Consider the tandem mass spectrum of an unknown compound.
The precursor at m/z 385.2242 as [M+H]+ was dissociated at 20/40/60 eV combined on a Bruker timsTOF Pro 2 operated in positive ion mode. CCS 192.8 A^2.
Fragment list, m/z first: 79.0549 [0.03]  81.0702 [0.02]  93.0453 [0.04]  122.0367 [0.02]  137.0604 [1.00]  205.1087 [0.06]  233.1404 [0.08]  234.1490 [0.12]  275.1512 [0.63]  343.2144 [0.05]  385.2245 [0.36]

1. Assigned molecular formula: C21H28N4O3
2. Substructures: amide; furan; pyrimidine
3. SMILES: CCc1cc(C)c(C(=O)N2CCCC(N(Cc3cncnc3)C(C)=O)CC2)o1
